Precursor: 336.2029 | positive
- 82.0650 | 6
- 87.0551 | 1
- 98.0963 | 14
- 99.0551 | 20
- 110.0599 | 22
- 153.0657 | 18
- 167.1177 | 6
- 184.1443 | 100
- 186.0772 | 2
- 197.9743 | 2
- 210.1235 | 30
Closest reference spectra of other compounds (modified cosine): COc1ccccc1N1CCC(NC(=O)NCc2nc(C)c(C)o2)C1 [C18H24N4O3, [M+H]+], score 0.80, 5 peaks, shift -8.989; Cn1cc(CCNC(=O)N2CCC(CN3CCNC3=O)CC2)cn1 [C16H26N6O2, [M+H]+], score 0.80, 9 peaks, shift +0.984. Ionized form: [M+H]+. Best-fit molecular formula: C16H25N5O3. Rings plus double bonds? 7. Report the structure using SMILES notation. n1c(CNC(=O)N2CCC(CN3CCNC3=O)CC2)coc1CC. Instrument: Orbitrap ID-X. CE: NCE 30.
